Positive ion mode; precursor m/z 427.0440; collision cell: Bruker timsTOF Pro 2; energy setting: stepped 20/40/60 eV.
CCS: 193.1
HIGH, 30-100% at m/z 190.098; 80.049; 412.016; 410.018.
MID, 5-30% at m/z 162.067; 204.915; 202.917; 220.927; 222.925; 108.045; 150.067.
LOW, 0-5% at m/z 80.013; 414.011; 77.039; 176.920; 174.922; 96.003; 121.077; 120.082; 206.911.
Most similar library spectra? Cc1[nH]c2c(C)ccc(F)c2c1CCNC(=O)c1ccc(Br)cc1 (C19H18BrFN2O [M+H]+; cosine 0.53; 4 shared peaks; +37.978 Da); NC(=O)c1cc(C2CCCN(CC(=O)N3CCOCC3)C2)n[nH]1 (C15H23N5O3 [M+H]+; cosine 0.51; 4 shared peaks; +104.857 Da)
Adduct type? [M+NH4]+
Which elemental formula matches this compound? C16H16BrN3O3S
How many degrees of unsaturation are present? 10
Any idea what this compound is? 1-{3-[2-(4-bromobenzenesulfonyl)propan-2-yl]-1,2,4-oxadiazol-5-yl}cyclobutane-1-carbonitrile
Structure, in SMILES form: CC(C)(c1noc(C2(C#N)CCC2)n1)S(=O)(=O)c1ccc(Br)cc1
